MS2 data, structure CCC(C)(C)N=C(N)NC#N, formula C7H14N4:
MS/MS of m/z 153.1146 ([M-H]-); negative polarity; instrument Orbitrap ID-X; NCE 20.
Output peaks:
- abundant (above 30% of base peak): 41.0141 [CHN2-], 83.0360 [C2H3N4-], 111.0926 [C6H11N2-]
- less abundant (5-30%): 153.1146 [C7H13N4-]
